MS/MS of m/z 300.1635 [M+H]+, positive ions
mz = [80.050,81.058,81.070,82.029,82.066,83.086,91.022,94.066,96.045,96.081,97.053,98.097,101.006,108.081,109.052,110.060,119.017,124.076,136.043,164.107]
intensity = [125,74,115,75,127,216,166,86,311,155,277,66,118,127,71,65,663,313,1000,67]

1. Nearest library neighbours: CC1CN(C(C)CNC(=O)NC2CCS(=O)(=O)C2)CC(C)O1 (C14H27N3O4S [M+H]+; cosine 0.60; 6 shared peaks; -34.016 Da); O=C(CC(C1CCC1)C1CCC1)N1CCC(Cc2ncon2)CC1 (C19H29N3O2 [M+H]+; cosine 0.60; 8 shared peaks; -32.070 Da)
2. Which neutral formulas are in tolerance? C15H25NO3S (+2.4 ppm), C12H24ClF2N3O (-4.6 ppm), C8H22FN7O2S (+7.5 ppm); 19 CHNOPSFCl formulas within 10 ppm
3. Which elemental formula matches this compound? C15H25NO3S
4. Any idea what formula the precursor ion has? C15H26NO3S+
5. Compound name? N-cyclohexyl-N-(1,1-dioxo-1lambda6-thiolan-3-yl)pent-4-enamide
6. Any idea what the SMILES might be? C=CCCC(=O)N(C1CCCCC1)C1CCS(=O)(=O)C1
7. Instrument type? Bruker timsTOF Pro 2
8. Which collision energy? 60 eV
9. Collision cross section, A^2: 167.7
